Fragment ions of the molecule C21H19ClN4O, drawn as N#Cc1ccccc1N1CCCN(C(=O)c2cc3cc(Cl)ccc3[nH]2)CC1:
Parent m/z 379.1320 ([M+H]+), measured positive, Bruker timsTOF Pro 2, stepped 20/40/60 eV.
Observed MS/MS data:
minor [≤ 5 %]	200.119 185.108
intermediate [5–30 %]	228.113 145.076 150.011 200.082 123.000 379.132 159.092 131.061 174.103
dominant [> 30 %]	202.134 178.006
